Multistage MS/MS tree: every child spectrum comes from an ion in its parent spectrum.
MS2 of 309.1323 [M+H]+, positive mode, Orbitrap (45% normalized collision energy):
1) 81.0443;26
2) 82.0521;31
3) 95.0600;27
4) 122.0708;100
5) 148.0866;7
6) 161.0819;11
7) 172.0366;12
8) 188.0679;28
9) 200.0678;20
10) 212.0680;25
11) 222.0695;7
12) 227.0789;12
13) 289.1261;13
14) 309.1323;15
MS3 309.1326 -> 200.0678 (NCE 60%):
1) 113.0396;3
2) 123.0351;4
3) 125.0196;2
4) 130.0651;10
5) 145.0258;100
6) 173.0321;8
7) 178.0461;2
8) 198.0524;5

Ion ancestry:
C15H16F3N4+ -(C5H7N3)-> C10H9F3N+
1. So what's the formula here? C15H15F3N4
2. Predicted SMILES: FC(F)(F)c1cccc(N2CCN(c3cnccn3)CC2)c1
